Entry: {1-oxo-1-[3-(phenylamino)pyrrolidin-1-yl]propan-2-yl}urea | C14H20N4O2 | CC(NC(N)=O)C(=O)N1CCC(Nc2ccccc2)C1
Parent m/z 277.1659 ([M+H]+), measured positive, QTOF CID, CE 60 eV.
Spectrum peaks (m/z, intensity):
│ Ion m/z │ Abund (%) │ annotation │
│ 68.0501 │ 3 │ C4H6N+ │
│ 70.0661 │ 16 │ C4H8N+ │
│ 77.0391 │ 17 │ C6H5+ │
│ 91.0548 │ 43 │ C7H7+ │
│ 93.0577 │ 19 │ C6H7N+ │
│ 104.0500 │ 9 │ C7H6N+ │
│ 106.0659 │ 16 │ C7H8N+ │
│ 117.0581 │ 20 │ C8H7N+ │
│ 118.0662 │ 100 │ C8H8N+ │
│ 120.0812 │ 2 │ C8H10N+ │
│ 127.0551 │ 3 │ C10H7+ │
│ 130.0669 │ 15 │ C9H8N+ │
│ 131.0740 │ 10 │ C9H9N+ │
│ 134.0849 │ 2 │ C8H10N2+ │
│ 134.0973 │ 3 │ C9H12N+ │
│ 135.0927 │ 4 │ C8H11N2+ │
│ 143.0733 │ 3 │ C10H9N+ │
│ 144.0825 │ 4 │ C10H10N+ │
│ 146.0973 │ 5 │ C10H12N+ │
